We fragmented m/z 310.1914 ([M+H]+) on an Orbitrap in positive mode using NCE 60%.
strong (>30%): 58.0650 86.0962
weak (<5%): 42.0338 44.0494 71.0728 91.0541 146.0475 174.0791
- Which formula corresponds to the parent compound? C19H23N3O
- Structural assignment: c1cccc2c(OCCCN(C)C)nn(Cc3ccccc3)c12
- Which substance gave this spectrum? Benzydamine
